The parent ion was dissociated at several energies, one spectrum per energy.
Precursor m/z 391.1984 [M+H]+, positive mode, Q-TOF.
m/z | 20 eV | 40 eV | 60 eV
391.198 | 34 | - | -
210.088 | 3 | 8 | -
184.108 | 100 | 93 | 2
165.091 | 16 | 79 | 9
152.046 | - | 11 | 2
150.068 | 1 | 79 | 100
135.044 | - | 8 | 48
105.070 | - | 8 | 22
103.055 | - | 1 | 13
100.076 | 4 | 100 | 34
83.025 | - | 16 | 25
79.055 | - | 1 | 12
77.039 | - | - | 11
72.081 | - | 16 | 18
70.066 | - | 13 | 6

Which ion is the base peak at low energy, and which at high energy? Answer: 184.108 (C8H14N3O2+) and 150.068 (C7H8N3O+), respectively.
fragments	184.108 C8H14N3O2+; 165.091 C10H13O2+; 152.046 C6H6N3O2+; 150.068 C7H8N3O+; 135.044 C8H7O2+; 105.070 C8H9+; 103.055 C8H7+; 100.076 C5H10NO+
formula	C19H26N4O5
smiles	COc1ccc(OC)c(CCNC(=O)N2CC(C)OC(c3nc(C)no3)C2)c1
